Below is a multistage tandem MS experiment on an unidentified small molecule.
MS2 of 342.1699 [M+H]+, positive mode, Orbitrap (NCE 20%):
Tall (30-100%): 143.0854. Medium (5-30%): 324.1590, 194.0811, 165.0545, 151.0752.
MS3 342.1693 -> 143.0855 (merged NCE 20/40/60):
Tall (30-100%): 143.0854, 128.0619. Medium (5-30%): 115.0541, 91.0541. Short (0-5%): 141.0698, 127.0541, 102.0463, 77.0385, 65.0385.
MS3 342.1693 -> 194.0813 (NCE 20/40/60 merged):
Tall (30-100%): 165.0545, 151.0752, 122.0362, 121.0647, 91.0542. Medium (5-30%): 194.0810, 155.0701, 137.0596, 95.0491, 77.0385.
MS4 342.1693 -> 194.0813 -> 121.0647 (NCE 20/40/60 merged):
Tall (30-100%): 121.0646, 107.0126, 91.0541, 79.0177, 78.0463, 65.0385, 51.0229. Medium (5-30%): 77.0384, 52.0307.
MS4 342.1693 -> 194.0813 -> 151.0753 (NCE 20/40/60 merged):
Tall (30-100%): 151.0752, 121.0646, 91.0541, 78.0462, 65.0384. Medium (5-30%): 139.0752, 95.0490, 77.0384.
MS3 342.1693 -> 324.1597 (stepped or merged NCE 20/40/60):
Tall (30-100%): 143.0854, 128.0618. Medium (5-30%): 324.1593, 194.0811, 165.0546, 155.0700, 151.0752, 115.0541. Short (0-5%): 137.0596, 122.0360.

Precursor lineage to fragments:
C20H24NO4+ -(C9H13NO4)-> C11H11+
C20H24NO4+ -(C10H12O)-> C10H12NO3+ -(C2H3NO2)-> C8H9O+
C20H24NO4+ -(C10H12O)-> C10H12NO3+ -(CHNO)-> C9H11O2+
C20H24NO4+ -(H2O)-> C20H22NO3+
FORMULA	C20H23NO4
SMILES	COc1cc(OC)cc(C(=O)NCC2(O)CCc3ccccc3C2)c1
